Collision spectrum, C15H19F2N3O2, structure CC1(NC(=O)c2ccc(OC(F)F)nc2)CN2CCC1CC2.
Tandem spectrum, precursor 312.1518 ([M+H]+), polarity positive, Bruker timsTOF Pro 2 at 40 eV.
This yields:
# big peaks
96.082 [C6H10N+] 124.113 [C8H14N+] 312.153 [C15H20F2N3O2+]
# mid-size peaks
82.067 [C5H8N+] 95.087 [C7H11+] 122.024 [C6H4NO2+] 142.124 172.022 [C7H4F2NO2+]
